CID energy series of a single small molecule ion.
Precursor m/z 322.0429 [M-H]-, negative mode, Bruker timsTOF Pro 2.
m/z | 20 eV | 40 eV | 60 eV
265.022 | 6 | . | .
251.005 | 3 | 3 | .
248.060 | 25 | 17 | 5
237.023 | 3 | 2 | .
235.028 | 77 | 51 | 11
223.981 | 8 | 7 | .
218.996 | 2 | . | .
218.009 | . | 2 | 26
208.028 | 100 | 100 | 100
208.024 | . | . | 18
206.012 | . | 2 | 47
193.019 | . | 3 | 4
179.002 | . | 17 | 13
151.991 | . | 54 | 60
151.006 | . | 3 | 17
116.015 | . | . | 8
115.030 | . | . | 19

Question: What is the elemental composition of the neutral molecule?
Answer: C14H14ClN3O2S
Question: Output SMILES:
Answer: C=CCn1c(SCC(=O)NC)nc2ccc(Cl)cc2c1=O
Question: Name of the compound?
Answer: 2-{[6-chloro-4-oxo-3-(prop-2-en-1-yl)-3,4-dihydroquinazolin-2-yl]sulfanyl}-N-methylacetamide
